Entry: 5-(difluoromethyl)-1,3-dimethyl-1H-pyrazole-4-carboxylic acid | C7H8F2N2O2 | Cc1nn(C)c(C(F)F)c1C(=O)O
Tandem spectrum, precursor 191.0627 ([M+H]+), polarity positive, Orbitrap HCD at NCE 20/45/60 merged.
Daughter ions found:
42.0337=43 / 56.0492=128 / 59.0289=34 / 86.0396=49 / 97.0756=314 C5H9N2+ / 127.0662=379 C6H8FN2+ / 147.0726=118 C6H9F2N2+ / 191.0626=999 C7H9F2N2O2+
